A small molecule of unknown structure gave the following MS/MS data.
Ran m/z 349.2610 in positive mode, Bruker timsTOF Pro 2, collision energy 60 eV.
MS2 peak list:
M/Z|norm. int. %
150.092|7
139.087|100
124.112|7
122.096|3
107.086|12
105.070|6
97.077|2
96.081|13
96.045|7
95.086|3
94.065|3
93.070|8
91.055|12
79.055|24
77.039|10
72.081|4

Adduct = [M+H]+
Formula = C19H32N4O2
Smiles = CCCNC(=O)CN1CCC(NC(=O)N2CC3CC=CCC3C2)CC1
